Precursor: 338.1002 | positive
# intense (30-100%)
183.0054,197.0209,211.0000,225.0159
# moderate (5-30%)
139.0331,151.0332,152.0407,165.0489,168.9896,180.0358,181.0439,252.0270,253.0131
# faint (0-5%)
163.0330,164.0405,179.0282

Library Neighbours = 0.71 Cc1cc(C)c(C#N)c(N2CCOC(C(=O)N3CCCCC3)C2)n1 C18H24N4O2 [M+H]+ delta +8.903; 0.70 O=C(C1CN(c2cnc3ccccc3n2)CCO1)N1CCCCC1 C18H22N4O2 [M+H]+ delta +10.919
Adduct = [M+H]+
Formula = C15H19N3O2S2
Rdbe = 8
Smiles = Cc1csc2nc(CSCC(=O)NC3CCCC3)cc(=O)n12
Instrument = Bruker timsTOF Pro 2
Collision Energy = 40 eV
